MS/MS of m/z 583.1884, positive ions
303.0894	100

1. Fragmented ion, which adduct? [2M+Na]+
2. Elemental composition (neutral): C12H16N4O2S
3. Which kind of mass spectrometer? Bruker timsTOF Pro 2
4. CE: 40 eV
5. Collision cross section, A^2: 233.2
